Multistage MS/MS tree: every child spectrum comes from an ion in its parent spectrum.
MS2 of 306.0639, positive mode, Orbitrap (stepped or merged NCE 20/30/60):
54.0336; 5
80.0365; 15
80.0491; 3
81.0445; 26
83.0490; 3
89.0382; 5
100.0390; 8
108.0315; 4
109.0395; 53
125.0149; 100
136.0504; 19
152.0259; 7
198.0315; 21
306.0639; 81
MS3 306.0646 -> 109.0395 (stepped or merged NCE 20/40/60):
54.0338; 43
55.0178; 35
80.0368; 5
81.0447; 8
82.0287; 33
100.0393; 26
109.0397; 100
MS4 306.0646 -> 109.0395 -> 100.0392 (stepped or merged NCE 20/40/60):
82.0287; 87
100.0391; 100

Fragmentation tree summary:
C14H13ClN3O3+ -(C9H8ClNO2)-> C5H5N2O+
Adduct	[M+H]+
Formula	C14H12ClN3O3
Smiles	N(CC(=O)O)(Cc1ccc(Cl)cc1)C(=O)c1ccnnc1
